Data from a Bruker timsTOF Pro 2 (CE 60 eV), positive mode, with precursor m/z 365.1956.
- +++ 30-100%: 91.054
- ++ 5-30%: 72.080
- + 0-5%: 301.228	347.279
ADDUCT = [M+Na]+
NEUTRAL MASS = 342.2056
CANDIDATE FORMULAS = C19H26N4O2 (+2.3 ppm), C11H30N6O4S (+4.3 ppm), C16H30N4O2S (-7.5 ppm), C13H31ClN4O4 (+8.8 ppm), C24H26N2 (-9.4 ppm); 33 CHNOPSFCl formulas within 10 ppm
FORMULA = C19H26N4O2
SMILES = CN(Cc1noc(C(C)(C)C)n1)C1CCN(Cc2ccccc2)C1=O
